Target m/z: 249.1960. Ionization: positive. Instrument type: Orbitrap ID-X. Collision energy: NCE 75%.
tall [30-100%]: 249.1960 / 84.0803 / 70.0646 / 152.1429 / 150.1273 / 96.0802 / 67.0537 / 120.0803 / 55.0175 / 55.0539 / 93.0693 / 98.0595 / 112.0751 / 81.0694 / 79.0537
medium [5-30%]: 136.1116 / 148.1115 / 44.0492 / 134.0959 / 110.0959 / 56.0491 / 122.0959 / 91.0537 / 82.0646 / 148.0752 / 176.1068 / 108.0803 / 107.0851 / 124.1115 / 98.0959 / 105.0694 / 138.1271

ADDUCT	[M+H]+
NEUTRAL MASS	248.1889
CANDIDATE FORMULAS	C15H24N2O (-0.6 ppm)
FORMULA	C15H24N2O
DIAGNOSTIC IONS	84.0803 = tetrahydropyridinium (piperidine type)
NP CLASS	Alkaloids / Lysine alkaloids
NAME	Sophoridine
SMILES	O=C1CCCC2C3CCCN4CCCC(CN12)C34
MAIN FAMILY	Fabaceae
